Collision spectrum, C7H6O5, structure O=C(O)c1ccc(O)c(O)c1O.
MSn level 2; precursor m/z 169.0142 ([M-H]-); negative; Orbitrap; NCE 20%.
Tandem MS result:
169.014	100	C7H5O5-
151.003	94	C7H3O4-
125.024	21	C6H5O3-
107.013	6	C6H3O2-
123.008	3	C6H3O3-
